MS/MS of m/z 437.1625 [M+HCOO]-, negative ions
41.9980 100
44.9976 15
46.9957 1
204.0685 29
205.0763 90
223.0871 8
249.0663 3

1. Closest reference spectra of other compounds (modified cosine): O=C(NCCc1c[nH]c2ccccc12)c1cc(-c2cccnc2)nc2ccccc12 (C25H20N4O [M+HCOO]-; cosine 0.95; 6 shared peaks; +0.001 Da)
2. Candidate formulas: C25H20N4O (+1.5 ppm), C23H25N2O2P (-2.7 ppm), C17H24F4N4S (-3.8 ppm); 58 CHNOPSFCl formulas within 5 ppm
3. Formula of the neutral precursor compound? C25H20N4O
4. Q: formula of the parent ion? C26H21N4O3-
5. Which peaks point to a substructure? 41.9980 = cyanate
6. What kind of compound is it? Quinolines and derivatives / Quinoline carboxamides
7. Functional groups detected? amide; benzene ring; pyridine; indole
8. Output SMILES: O=C(NCCc1c[nH]c2ccccc12)c1cc(-c2ccncc2)nc2ccccc12
9. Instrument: Orbitrap ID-X
10. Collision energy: NCE 60
